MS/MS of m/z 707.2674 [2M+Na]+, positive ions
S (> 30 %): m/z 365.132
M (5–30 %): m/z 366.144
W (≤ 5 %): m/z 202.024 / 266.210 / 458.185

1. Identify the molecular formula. C19H22N2O2S
2. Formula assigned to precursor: C38H44N4NaO4S2+
3. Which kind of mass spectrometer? Bruker timsTOF Pro 2
4. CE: 60 eV
5. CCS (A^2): 244.1
